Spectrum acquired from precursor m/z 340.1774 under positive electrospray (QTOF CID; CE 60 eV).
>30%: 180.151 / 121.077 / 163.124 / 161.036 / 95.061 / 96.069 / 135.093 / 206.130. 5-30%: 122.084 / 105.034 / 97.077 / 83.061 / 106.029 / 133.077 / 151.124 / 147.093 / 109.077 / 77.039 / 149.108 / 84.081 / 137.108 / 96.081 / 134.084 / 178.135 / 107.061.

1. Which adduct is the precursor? [M+H]+
2. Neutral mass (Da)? 339.1695
3. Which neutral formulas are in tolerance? C15H30FNO2S2 (-0.2 ppm), C18H21N5O2 (+1.8 ppm), C16H26N3O3P (-3.1 ppm), C10H25N7O4S (+3.7 ppm), C13H27FN3O4P (-6.5 ppm); 33 CHNOPSFCl formulas within 10 ppm
4. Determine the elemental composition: C18H21N5O2
5. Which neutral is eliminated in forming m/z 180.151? C8H4N2O2
6. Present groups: amide; piperidine; furan; imidazole; pyrazole
7. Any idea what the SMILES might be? Cn1ccnc1CC1CCCN(C(=O)c2cc(-c3ccco3)[nH]n2)C1
